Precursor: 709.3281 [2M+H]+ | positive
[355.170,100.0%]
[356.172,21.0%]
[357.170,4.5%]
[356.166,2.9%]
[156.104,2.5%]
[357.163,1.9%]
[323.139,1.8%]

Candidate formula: C17H26N2O4S. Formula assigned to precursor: C34H53N4O8S2+. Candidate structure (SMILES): CCS(=O)(=O)c1ccc(CNC(=O)N2CCCC(OC)CC2)cc1. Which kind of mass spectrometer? Bruker timsTOF Pro 2. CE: 20 eV. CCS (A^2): 256.4.
